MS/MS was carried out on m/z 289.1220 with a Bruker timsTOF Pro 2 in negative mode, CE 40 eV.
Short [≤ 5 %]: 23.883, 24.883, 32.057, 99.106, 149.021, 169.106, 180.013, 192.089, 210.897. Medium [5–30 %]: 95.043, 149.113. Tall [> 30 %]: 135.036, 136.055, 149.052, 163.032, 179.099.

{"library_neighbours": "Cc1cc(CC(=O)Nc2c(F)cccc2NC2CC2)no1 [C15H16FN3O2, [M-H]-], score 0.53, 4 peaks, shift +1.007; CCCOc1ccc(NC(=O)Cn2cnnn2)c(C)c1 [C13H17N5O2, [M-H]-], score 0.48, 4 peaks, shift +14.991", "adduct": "[M-H]-", "neutral_mass": "290.1291", "formula": "C13H15FN6O", "precursor_ion": "C13H14FN6O-", "fragments": "179.099 C10H12FN2-; 163.032 C8H4FN2O-; 149.052 C8H6FN2-; 136.055 C8H7FN-; 135.036 C7H4FN2-", "smiles": "CN1CCCN(C(=O)Cn2cnnn2)c2ccc(F)cc21"}
